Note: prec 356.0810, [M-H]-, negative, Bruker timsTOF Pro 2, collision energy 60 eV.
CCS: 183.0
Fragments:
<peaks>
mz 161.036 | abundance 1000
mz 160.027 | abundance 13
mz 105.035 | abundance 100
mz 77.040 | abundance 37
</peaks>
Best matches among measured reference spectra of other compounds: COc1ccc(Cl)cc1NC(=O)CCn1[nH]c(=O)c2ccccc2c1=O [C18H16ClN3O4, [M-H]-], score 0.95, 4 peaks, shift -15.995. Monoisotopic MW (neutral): 357.0880. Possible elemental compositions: C18H16ClN3O3 (+0.7 ppm), C11H18F2N3O6P (-5.2 ppm), C11H15N7O5S (+7.7 ppm); 101 CHNOPSFCl formulas within 10 ppm. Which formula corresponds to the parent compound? C18H16ClN3O3. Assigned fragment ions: 161.036 C8H5N2O2-; 77.040 C6H5-. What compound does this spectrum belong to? N-[(3-chlorophenyl)methyl]-3-(1,4-dioxo-1,2,3,4-tetrahydrophthalazin-2-yl)propanamide. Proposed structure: O=C(CCn1[nH]c(=O)c2ccccc2c1=O)NCc1cccc(Cl)c1.
